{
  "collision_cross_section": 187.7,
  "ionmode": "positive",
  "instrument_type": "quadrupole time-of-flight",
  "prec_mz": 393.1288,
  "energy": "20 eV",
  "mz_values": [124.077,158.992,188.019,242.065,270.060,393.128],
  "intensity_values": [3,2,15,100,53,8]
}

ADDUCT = [M+H]+
FORMULA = C19H21FN2O4S
SMILES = COc1cccc(NC(=O)C2CCN(S(=O)(=O)c3ccccc3F)CC2)c1
